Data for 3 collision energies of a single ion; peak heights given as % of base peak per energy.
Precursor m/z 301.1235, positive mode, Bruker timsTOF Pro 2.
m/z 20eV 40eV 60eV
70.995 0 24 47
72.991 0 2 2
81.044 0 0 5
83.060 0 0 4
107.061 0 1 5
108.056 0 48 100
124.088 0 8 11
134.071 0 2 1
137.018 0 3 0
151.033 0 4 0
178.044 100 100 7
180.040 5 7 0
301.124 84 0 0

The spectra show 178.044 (C8H8N3S+) as the strongest signal at low energy, with 108.056 (C5H6N3+) taking its place at high energy.
1. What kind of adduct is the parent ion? [M+H]+
2. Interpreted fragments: 178.044 C8H8N3S+, 124.088 C6H10N3+, 108.056 C5H6N3+
3. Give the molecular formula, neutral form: C14H16N6S
4. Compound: 2,6-dimethyl-N-{[2-(1-methyl-1H-pyrazol-3-yl)-1,3-thiazol-4-yl]methyl}pyrimidin-4-amine
5. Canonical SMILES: Cc1cc(NCc2csc(-c3ccn(C)n3)n2)nc(C)n1
